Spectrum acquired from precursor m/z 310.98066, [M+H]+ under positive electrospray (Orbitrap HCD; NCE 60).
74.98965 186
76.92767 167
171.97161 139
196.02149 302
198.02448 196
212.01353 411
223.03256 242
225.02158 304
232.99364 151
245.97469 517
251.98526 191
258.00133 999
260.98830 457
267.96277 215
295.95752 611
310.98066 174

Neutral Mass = 309.9734
Formula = C13H8Cl2N2OS
Fragments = 295.95752 C12H6Cl2N2OS+; 267.96277 C11H6Cl2N2S+; 260.98830 C12H6ClN2OS+; 258.00133 C13H7ClN2S+; 245.97469 C12H4Cl2N2+; 232.99364 C11H6ClN2S+; 223.03256 C13H7N2S+; 212.01353 C12H5ClN2+
Neutral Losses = CH3 (a methyl radical) to 295.95752
Smiles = CSc1cc(-c2ccc(Cl)cc2Cl)[nH]c(=O)c1C#N
